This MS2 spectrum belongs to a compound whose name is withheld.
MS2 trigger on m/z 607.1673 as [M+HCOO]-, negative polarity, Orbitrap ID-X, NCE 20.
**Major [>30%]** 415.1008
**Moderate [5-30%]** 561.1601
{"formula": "C27H30O13", "smiles": "CC1OC(Oc2ccc(-c3coc4cc(OC5OC(C)C(O)C(O)C5O)cc(O)c4c3=O)cc2)C(O)C(O)C1O"}
